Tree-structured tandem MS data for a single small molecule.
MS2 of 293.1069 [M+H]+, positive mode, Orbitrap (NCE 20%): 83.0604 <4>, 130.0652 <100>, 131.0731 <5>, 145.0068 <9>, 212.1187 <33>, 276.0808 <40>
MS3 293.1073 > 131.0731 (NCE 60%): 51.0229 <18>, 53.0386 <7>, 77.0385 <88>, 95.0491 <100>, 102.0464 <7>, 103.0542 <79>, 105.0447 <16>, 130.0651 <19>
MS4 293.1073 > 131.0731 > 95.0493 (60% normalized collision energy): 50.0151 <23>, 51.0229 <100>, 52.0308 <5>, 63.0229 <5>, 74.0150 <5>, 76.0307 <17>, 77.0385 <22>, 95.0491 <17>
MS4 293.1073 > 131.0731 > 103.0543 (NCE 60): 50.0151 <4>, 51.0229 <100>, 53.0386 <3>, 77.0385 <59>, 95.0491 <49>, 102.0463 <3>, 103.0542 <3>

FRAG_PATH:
C13H17N4O2S+ -(C4H8N3O2S)-> C9H9N+ -(CH2N)-> C8H7+
{"formula": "C13H16N4O2S", "smiles": "Cn1nccc1S(=O)(=O)NC1Cc2ccccc2C1N", "name": "N-[(1R,2R)-1-amino-2,3-dihydro-1H-inden-2-yl]-1-methyl-1H-pyrazole-5-sulfonamide"}
